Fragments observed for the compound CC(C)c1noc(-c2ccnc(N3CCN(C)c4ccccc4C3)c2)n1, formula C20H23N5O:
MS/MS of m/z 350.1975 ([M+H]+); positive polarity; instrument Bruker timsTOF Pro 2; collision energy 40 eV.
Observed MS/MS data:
105.0699 (I=5) (C8H9+)
118.0529 (I=4) (C7H6N2+)
120.0684 (I=7) (C7H8N2+)
120.0811 (I=4) (C8H10N+)
121.0399 (I=6)
121.0881 (I=2) (C8H11N+)
130.0653 (I=4) (C9H8N+)
131.0733 (I=46) (C9H9N+)
134.0843 (I=2) (C8H10N2+)
134.0969 (I=14) (C9H12N+)
145.0399 (I=2)
146.0969 (I=100) (C10H12N+)
163.0618 (I=20)
187.0620 (I=9) (C9H7N4O+)
189.0775 (I=37) (C9H9N4O+)
203.0928 (I=12) (C10H11N4O+)
Ion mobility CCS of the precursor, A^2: 189.8
